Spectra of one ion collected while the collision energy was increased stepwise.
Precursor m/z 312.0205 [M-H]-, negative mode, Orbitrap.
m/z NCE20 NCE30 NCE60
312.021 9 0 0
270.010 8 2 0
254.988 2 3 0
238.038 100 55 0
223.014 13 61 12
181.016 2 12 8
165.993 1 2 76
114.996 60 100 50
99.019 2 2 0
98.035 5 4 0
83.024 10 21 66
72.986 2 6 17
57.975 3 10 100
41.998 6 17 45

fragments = 83.024 C3H3N2O-, 72.986 CHN2S-, 57.975 CNS-, 41.998 CNO-
formula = C12H12ClN3O3S
smiles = COc1ccc(NC(=O)CSc2nnc(C)o2)cc1Cl
